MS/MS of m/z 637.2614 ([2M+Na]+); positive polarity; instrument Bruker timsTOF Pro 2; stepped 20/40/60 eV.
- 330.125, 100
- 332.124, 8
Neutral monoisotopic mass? 307.1354
Top-ranked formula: C15H21N3O2S
Any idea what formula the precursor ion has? C30H42N6NaO4S2+
What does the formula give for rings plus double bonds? 7
